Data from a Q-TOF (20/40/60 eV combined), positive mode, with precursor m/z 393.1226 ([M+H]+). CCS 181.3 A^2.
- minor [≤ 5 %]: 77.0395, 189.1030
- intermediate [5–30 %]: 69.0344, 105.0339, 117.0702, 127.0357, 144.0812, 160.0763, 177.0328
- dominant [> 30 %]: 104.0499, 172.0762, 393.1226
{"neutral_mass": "392.1148", "formula": "C20H16F4N2O2", "groups": "amide, benzene ring, trifluoromethyl, aryl fluoride", "smiles": "C(Cc1coc(-c2ccccc2)n1)NC(=O)Cc1ccc(F)cc1C(F)(F)F", "name": "2-[4-fluoro-2-(trifluoromethyl)phenyl]-N-[2-(2-phenyl-1,3-oxazol-4-yl)ethyl]acetamide"}
